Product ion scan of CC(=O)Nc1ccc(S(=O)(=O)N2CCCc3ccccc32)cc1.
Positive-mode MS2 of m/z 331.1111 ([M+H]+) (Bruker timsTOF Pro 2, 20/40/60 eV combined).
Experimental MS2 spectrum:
(198.023,100), (132.082,77), (134.061,65), (108.045,38), (331.111,29), (93.034,20), (65.039,18), (92.050,17), (134.097,15), (105.071,7), (130.066,7), (117.058,6).
